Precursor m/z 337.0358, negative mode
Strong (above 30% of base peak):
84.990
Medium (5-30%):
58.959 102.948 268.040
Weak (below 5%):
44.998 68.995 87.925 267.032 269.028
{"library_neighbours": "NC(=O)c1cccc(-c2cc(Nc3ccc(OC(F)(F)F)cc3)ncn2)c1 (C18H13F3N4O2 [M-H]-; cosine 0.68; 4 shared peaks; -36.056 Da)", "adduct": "[M-H]-", "neutral_mass": "338.0434", "candidate_formulas": "C16H10ClF3N2O (-0.9 ppm), C9H19ClO9S (-2.2 ppm), C14H14F4OS2 (+2.5 ppm), C11H8ClFN8O2 (-3.6 ppm); 58 CHNOPSFCl formulas within 5 ppm", "formula": "C16H10ClF3N2O", "fragments": "84.990 CF3O-", "smiles": "FC(F)(F)Oc1ccc(Nc2ccc3cccc(Cl)c3n2)cc1", "instrument": "Orbitrap ID-X", "collision_energy": "NCE 60%"}
